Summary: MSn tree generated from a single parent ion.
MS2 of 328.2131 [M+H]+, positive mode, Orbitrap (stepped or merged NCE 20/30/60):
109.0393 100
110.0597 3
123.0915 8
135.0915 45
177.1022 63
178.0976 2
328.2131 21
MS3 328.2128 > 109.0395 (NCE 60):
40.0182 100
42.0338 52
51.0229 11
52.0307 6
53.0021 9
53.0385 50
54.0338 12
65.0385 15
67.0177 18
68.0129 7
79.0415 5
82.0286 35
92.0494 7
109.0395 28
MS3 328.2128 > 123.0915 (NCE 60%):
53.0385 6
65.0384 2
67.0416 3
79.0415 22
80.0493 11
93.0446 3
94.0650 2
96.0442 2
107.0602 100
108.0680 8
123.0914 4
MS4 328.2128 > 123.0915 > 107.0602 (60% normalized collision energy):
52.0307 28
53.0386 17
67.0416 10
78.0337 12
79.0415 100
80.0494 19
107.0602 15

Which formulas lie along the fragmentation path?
C18H26N5O+ -(C13H21N3)-> C5H5N2O+
C18H26N5O+ -(C11H15N3O)-> C7H11N2+ -(CH4)-> C6H7N2+
Best-fit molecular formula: C18H25N5O
SMILES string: Cc1c(C(=O)NCc2ncccc2N(C)C)cnn1C1CCCC1
